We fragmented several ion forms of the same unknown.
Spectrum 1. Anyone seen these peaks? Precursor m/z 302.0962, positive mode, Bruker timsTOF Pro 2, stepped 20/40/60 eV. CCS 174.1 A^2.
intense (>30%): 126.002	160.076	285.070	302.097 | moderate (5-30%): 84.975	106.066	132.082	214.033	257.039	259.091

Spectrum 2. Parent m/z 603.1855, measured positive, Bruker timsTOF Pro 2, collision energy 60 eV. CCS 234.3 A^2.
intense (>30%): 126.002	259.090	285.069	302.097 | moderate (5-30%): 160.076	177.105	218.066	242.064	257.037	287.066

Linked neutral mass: 301.0889 from 302.0962 as [M+H]+, 301.0891 from 603.1855 as [2M+H]+
Molecular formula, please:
C15H15N3O2S
Product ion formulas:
from the [2M+H]+ precursor, 285.069 C15H13N2O2S+, 259.090 C14H15N2OS+, 242.064 C14H12NOS+, 160.076 C10H10NO+, 126.002 C5H4NOS+
Proposed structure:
c1(C(N)=O)ccc2c(c1)CCCN2C(=O)c1csnc1C
